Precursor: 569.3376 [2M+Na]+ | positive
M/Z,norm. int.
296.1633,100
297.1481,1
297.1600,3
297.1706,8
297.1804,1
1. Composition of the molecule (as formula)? C17H23NO2
2. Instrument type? Bruker timsTOF Pro 2
3. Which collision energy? 20 eV
4. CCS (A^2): 241.4
